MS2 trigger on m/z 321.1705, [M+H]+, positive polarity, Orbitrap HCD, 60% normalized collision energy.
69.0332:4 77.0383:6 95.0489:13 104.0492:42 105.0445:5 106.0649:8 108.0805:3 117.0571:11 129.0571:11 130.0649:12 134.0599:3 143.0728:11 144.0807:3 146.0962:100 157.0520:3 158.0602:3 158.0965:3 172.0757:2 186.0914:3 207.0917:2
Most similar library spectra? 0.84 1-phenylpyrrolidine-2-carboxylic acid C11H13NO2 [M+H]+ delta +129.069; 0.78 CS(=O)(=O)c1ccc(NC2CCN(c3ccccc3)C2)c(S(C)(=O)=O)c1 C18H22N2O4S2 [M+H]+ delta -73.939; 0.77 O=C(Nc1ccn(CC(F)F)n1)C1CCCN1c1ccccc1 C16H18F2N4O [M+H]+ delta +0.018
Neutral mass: 320.1637
Identify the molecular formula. C19H20N4O
Label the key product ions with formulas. 134.0599 C8H8NO+, 117.0571 C8H7N+, 106.0649 C7H8N+, 104.0492 C7H6N+, 77.0383 C6H5+
Groups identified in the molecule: amide; benzene ring
Tentative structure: CCCc1c(C(=O)N(C)c2ccccc2)nnn1-c1ccccc1
